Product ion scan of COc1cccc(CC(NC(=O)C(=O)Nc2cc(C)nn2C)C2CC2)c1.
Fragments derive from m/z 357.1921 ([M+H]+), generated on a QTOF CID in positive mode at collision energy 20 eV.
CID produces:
over 30%: [138.067 / 357.192]
5 to 30%: [121.065 / 175.112 / 183.089]
up to 5%: [192.138]
